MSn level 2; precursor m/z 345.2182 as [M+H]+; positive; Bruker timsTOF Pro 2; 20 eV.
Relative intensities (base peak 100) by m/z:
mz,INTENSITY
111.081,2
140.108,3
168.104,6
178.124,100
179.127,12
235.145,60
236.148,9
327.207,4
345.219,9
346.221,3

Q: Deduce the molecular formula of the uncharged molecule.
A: C20H28N2O3
Q: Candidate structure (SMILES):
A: COc1ccc(C2CCN(C(=O)CNC(=O)CC3CCCC3)C2)cc1
